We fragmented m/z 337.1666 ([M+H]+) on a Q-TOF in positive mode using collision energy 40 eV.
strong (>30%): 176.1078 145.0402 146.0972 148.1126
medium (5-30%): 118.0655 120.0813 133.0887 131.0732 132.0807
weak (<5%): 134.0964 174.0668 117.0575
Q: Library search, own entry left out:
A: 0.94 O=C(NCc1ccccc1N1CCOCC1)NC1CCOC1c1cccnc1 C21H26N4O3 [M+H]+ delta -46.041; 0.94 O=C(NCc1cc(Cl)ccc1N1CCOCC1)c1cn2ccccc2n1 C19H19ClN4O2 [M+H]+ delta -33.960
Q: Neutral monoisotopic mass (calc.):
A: 336.1586
Q: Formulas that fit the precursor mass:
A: C11H22ClFN8O (+1.2 ppm), C10H22FN8O2P (+1.7 ppm), C19H20N4O2 (+2.1 ppm), C11H24N6O4S (+4.0 ppm), C16H30ClO3P (-8.3 ppm); 44 CHNOPSFCl formulas within 10 ppm
Q: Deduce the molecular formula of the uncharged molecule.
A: C19H20N4O2
Q: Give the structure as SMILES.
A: c1cccc(CNC(=O)c2cn3ccccc3n2)c1N1CCOCC1
